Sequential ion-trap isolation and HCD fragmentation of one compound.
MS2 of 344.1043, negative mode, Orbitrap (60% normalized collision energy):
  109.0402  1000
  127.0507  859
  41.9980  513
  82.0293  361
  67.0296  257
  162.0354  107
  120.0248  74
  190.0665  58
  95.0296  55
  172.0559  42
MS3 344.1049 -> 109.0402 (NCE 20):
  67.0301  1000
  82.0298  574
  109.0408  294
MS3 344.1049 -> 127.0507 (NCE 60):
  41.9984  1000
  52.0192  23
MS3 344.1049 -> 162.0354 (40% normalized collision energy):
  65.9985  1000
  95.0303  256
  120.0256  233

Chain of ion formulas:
C17H15FN3O4- -(C12H10FNO3)-> C5H5N2O-
C17H15FN3O4- -(C12H8FNO2)-> C5H7N2O2-
C17H15FN3O4- -(C5H11FN2O4)-> C12H4N-
PRECURSOR_TYPE: [M-H]-
Formula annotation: C17H16FN3O4
Structure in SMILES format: O=C1CCC(NC(=O)CCc2ncc(-c3ccc(F)cc3)o2)C(=O)N1
